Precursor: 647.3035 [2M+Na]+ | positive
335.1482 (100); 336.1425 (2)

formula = C17H20N4O2
rdbe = 10
instrument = Bruker timsTOF Pro 2
collision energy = 20/40/60 eV combined
